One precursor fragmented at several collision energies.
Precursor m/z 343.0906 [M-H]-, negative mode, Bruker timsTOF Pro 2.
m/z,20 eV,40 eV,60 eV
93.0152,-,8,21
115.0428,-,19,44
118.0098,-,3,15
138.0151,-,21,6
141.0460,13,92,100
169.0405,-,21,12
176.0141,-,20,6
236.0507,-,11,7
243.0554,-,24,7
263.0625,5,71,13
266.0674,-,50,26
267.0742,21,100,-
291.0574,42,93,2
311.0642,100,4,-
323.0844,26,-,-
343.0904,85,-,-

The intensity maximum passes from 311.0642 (C17H9F2N2O2-) at low energy to 141.0460 (C9H5N2-) at high energy.
Q: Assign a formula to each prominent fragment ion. 323.0844 C18H12FN2O3-, 311.0642 C17H9F2N2O2-, 291.0574 C17H8FN2O2-, 267.0742 C16H9F2N2-, 263.0625 C16H8FN2O-, 243.0554 C16H7N2O-, 169.0405 C10H5N2O-, 141.0460 C9H5N2-
Provide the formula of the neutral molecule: C18H14F2N2O3
Best-matching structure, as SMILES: COC(=O)C(NC(=O)c1cccc2[nH]ccc12)c1ccc(F)cc1F
